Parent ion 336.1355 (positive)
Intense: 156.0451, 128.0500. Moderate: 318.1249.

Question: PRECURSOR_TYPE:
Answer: [M+H]+
Question: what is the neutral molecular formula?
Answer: C19H17N3O3
Question: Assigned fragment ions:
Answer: 318.1249 C19H16N3O2+, 156.0451 C10H6NO+, 128.0500 C9H6N+
Question: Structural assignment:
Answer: COC(=O)N(C)c1ccc(NC(=O)c2cccc3cccnc23)cc1
Question: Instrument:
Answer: Bruker timsTOF Pro 2
Question: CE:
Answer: 40 eV
Question: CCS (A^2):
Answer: 187.0
